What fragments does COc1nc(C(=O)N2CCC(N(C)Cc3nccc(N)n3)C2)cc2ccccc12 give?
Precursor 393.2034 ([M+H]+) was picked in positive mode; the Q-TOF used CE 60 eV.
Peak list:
{158.0607, 100} = C10H8NO+
{143.0372, 65}
{96.0559, 7} = C4H6N3+
{115.0418, 7} = C8H5N+
{137.0827, 4} = C6H9N4+
{110.0713, 3} = C5H8N3+
{131.0496, 3}
{109.0639, 3}
{186.0556, 3} = C11H8NO2+
{123.0671, 3} = C5H7N4+
{240.1132, 3} = C14H14N3O+
{238.0977, 2} = C14H12N3O+
Collision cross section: 194.3
